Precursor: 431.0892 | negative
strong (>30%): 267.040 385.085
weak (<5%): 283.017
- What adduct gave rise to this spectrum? [M+HCOO]-
- What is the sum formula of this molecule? C17H17F3N2O3S
- Which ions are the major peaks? 385.085 C17H16F3N2O3S-
- From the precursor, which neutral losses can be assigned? CH2O2 (formic acid from the adduct) to 385.085
- Functional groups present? alcohol; nitrile; thioether; pyridine; furan; trifluoromethyl
- Give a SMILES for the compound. Cc1ccc(-c2cc(C(F)(F)F)c(C#N)c(SCC(C)(CO)CO)n2)o1
- MS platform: Bruker timsTOF Pro 2
- CE: 20 eV
- CCS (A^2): 259.2
